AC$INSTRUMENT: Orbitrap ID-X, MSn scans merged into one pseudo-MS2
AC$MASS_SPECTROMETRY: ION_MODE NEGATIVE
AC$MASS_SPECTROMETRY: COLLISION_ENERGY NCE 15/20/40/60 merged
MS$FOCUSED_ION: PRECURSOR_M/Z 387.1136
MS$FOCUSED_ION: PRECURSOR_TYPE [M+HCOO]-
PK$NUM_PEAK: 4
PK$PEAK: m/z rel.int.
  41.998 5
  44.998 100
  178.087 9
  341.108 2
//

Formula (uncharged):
C17H18N4O2S
Output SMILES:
CC(C)Oc1ccc(C(=O)NCc2cn(-c3ccsc3)nn2)cc1
Name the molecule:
4-(propan-2-yloxy)-N-{[1-(thiophen-3-yl)-1H-1,2,3-triazol-4-yl]methyl}benzamide
